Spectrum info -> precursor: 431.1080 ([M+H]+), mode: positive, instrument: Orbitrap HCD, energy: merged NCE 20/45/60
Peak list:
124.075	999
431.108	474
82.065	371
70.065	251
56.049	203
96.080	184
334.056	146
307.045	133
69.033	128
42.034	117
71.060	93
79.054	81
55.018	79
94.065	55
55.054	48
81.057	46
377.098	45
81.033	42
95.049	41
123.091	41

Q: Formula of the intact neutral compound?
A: C21H17ClF2N4O2
Q: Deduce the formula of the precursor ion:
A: C21H18ClF2N4O2+
Q: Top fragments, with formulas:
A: 124.075 C7H10NO+; 82.065 C5H8N+; 70.065 C4H8N+
Q: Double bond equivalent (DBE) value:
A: 14
Q: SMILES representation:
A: C=CC(=O)N1CCN(c2ncnc3c(F)c(-c4c(O)cccc4F)c(Cl)cc23)CC1
